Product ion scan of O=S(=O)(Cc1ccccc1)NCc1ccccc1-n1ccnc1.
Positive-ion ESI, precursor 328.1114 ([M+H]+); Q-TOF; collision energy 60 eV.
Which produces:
91.0545|52, 117.0577|16, 130.0655|14, 145.0766|18, 155.0612|17, 156.0682|10, 157.0760|20, 172.0876|100
CCS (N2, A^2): 172.0
